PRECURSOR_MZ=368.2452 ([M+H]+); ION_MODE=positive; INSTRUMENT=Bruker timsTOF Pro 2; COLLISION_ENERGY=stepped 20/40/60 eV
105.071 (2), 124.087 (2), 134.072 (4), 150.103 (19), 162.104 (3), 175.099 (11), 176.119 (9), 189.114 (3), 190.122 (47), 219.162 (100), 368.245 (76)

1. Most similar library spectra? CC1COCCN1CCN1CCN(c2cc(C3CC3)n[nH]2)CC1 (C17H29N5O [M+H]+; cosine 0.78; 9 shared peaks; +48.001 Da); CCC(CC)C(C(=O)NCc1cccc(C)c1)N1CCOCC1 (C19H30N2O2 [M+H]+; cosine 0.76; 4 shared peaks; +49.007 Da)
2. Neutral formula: C21H29N5O
3. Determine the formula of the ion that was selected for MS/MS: C21H30N5O+
4. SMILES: Cc1ccccc1CNC(=O)C(C)N1CCN(c2cc(C3CC3)n[nH]2)CC1
